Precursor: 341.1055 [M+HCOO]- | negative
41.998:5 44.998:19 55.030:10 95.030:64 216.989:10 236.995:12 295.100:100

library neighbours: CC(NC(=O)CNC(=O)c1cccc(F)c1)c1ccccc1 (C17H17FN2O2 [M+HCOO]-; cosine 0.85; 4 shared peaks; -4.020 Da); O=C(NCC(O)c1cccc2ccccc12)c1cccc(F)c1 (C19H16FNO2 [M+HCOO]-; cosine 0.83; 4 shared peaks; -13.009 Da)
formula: C16H13FN4O
fragments: 295.100 C16H12FN4O-, 95.030 C6H4F-, 41.998 CNO-
smiles: Cn1cnc(-c2cccc(NC(=O)c3ccc(F)cc3)c2)n1
instrument: Orbitrap ID-X, MSn scans merged into one pseudo-MS2
collision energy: NCE 20/30/40/60 merged
